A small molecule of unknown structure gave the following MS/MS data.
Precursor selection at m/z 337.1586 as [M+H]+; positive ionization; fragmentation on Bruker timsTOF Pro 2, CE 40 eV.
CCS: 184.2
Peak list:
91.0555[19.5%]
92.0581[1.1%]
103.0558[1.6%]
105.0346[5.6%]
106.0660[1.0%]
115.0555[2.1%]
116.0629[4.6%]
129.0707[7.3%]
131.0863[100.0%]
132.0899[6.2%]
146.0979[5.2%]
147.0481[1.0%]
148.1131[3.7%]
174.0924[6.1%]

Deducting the [M+H]+ adduct from the precursor gives 337.1586 - 1.0073 = 336.1513 Da.
formula_candidates=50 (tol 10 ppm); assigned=C17H24N2O3S; error=+1.7 ppm; rdbe=7
What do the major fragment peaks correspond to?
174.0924 C11H12NO+, loss of C6H13NO2S
148.1131 C10H14N+, loss of C7H11NO3S
146.0979 C10H12N+, loss of C7H13NO3S
131.0863 C10H11+, loss of C7H14N2O3S
129.0707 C10H9+, loss of C7H16N2O3S
116.0629 C9H8+, loss of C8H17N2O3S
91.0555 C7H7+, loss of C10H18N2O3S; benzyl/tropylium
This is N-[(1,1-dioxo-1lambda6-thian-4-yl)methyl]-3-phenylpyrrolidine-1-carboxamide (C17H24N2O3S): O=C(NCC1CCS(=O)(=O)CC1)N1CCC(c2ccccc2)C1
